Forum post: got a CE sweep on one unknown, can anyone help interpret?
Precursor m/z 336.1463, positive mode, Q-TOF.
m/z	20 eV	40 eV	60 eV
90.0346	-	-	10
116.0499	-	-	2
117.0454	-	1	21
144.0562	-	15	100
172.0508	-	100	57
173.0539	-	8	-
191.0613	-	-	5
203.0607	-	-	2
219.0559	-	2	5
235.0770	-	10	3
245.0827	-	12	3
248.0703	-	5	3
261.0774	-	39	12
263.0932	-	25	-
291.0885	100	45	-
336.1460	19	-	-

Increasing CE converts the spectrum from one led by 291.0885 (C16H11N4O2+) to one led by 144.0562 (C8H6N3+).
Adduct	[M+H]+
Formula	C18H17N5O2
Smiles	CN(C)C(=O)c1cccc(NC(=O)c2cccc(-c3ncn[nH]3)c2)c1
Name	N-[3-(dimethylcarbamoyl)phenyl]-3-(1H-1,2,4-triazol-5-yl)benzamide
